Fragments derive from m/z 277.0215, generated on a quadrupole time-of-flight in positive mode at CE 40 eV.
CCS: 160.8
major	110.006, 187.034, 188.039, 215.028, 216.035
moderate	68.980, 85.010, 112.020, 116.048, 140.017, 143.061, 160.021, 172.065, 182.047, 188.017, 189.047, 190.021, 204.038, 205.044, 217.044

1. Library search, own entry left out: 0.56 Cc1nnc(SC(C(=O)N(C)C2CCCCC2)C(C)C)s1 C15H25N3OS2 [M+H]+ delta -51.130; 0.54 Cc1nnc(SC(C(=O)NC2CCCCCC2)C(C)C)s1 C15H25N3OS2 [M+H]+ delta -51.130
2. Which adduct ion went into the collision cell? [M+H]+
3. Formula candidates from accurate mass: C18H6ClF (+0.1 ppm), C11H8N4OS2 (+1.0 ppm), C8H15ClFO3PS (-3.6 ppm), C9H13N2O2PS2 (-5.0 ppm), C11H11ClFO3P (+8.6 ppm); 54 CHNOPSFCl formulas within 10 ppm
4. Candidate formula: C11H8N4OS2
5. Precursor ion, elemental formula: C11H9N4OS2+
6. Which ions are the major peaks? 190.021 C9H6N2OS+
7. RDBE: 10
8. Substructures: thiophene; pyrimidine
9. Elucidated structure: Cc1csc2[nH]c(C=Cc3csnn3)nc(=O)c12
